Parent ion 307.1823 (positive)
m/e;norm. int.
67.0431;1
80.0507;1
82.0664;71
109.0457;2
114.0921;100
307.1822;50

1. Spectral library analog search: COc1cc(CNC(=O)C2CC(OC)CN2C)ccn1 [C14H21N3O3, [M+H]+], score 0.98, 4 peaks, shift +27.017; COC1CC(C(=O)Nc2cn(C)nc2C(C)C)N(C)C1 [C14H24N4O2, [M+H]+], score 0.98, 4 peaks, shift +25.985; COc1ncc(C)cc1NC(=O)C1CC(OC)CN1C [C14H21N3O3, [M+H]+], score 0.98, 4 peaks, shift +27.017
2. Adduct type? [M+H]+
3. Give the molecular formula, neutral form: C17H23FN2O2
4. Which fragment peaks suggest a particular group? 109.0457 = fluorobenzyl
5. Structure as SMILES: COC1CC(C(=O)NCC2(c3cccc(F)c3)CC2)N(C)C1
6. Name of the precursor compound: (2S,4S)-N-{[1-(3-fluorophenyl)cyclopropyl]methyl}-4-methoxy-1-methylpyrrolidine-2-carboxamide
7. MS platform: Bruker timsTOF Pro 2
8. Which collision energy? 20/40/60 eV combined
9. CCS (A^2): 172.1
